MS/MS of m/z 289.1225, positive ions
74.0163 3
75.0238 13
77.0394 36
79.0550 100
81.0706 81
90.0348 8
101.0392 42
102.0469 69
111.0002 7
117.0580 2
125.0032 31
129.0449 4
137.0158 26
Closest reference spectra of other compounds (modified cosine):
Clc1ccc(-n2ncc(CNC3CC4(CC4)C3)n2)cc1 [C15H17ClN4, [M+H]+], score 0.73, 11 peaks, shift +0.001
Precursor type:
[M+H]+
Provide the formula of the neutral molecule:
C15H17ClN4
Product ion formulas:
129.0449 C8H5N2+, 111.0002 C6H4Cl+, 81.0706 C6H9+, 79.0550 C6H7+, 77.0394 C6H5+, 75.0238 C6H3+
Give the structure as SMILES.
Clc1ccc(-n2ncc(CNC3CCC4CC43)n2)cc1
Name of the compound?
N-{[2-(4-chlorophenyl)-2H-1,2,3-triazol-4-yl]methyl}bicyclo[3.1.0]hexan-2-amine
Instrument:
Bruker timsTOF Pro 2
Which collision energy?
60 eV
CCS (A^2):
175.6
